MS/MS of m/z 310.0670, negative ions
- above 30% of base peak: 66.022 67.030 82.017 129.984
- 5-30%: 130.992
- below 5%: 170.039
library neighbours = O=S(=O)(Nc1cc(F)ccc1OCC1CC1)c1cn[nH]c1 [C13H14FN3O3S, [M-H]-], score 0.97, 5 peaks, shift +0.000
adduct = [M-H]-
formula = C13H14FN3O3S
fragments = 129.984 C3H2N2O2S-, 67.030 C3H3N2-, 66.022 C3H2N2-
groups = aniline nitrogen, sulfonamide, benzene ring, pyrazole, aryl fluoride
name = N-[2-(cyclopropylmethoxy)-4-fluorophenyl]-1H-pyrazole-4-sulfonamide
smiles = O=S(=O)(Nc1ccc(F)cc1OCC1CC1)c1cn[nH]c1
instrument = Bruker timsTOF Pro 2
collision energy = 60 eV
ccs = 161.2
